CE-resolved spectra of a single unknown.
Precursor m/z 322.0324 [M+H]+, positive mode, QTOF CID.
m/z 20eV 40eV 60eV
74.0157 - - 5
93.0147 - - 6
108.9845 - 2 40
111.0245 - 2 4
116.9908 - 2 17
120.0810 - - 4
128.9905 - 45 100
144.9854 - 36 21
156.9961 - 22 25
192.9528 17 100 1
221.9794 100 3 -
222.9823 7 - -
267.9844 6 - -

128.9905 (C6H3ClF+) becomes the base peak at high energy, while 221.9794 (C7H6ClFNO2S+) holds that role at low energy.
- Formula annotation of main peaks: 221.9794 C7H6ClFNO2S+; 192.9528 C6H3ClFO2S+; 128.9905 C6H3ClF+
- From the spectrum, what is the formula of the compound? C12H13ClFNO4S
- Propose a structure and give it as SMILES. O=C(O)CN(C1CCC1)S(=O)(=O)c1ccc(F)cc1Cl
- Compound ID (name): 2-(N-cyclobutyl-2-chloro-4-fluorobenzenesulfonamido)acetic acid
